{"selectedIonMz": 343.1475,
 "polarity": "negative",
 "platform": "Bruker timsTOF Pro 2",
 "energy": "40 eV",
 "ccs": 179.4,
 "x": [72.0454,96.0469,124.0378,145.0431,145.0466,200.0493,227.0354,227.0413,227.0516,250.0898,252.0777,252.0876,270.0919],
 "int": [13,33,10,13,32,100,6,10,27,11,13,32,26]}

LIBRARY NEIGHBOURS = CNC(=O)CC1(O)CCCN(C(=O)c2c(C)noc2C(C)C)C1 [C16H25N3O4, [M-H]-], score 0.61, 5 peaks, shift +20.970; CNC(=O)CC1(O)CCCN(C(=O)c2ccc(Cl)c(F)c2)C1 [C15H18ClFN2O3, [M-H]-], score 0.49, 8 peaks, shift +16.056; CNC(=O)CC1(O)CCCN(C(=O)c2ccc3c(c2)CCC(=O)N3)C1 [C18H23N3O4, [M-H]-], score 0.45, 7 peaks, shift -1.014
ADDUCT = [M-H]-
FORMULA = C19H21FN2O3
FRAGMENTS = 227.0516 C14H8FO2-; 145.0466 C10H6F-; 72.0454 C3H6NO-
SMILES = C1(O)(CC(=O)NC)CCCN(C(=O)c2ccc(F)c3ccccc23)C1
NAME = 2-[1-(4-fluoronaphthalene-1-carbonyl)-3-hydroxypiperidin-3-yl]-N-methylacetamide
